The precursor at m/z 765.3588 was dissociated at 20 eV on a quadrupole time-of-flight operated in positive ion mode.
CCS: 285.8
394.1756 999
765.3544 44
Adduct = [2M+Na]+
Formula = C20H25N3O4
Rdbe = 10
